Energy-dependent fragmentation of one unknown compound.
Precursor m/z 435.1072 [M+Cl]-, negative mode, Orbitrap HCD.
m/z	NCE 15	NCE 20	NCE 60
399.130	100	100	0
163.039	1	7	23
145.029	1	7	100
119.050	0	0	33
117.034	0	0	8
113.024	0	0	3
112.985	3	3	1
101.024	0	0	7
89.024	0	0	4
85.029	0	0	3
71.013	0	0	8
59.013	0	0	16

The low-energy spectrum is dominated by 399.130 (C18H23O10-), the high-energy spectrum by 145.029 (C9H5O2-).
fragments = 399.130 C18H23O10-, 163.039 C9H7O3-, 145.029 C9H5O2-, 119.050 C8H7O-, 59.013 C2H3O2-
formula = C18H24O10
smiles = C(CO)(COC1OC(CO)C(O)C(O)C1O)OC(=O)C=Cc1ccc(O)cc1
name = Regaloside H
